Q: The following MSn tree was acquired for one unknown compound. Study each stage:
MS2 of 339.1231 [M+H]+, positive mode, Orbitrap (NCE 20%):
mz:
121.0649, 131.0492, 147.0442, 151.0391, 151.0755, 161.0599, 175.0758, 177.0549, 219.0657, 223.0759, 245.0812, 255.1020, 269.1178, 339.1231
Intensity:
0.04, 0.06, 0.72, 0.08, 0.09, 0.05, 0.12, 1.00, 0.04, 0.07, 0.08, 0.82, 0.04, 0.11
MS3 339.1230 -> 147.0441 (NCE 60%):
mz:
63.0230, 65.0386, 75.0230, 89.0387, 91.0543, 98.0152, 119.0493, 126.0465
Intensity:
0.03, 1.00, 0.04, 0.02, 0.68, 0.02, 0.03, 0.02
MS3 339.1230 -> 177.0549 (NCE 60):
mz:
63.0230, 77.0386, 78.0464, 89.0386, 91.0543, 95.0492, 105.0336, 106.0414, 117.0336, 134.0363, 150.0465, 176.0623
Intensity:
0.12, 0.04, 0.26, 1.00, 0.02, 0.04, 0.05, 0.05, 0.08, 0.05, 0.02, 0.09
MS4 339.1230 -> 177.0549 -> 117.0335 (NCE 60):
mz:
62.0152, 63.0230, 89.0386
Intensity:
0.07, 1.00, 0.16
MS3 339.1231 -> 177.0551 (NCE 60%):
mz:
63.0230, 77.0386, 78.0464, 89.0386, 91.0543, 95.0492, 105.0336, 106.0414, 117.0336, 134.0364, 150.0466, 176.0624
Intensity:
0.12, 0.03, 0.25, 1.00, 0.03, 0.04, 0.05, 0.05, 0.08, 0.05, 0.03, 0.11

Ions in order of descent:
C20H19O5+ -(C11H12O3)-> C9H7O2+
C20H19O5+ -(C10H10O2)-> C10H9O3+ -(C2H4O2)-> C8H5O+
{"formula": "C20H18O5", "class": "Linear diarylheptanoids", "np_class": "Shikimates and Phenylpropanoids / Diarylheptanoids / Linear diarylheptanoids", "smiles": "COc1cc(C=CC(=O)CC(=O)C=Cc2ccc(O)cc2)ccc1O", "name": "Demethoxycurcumin"}
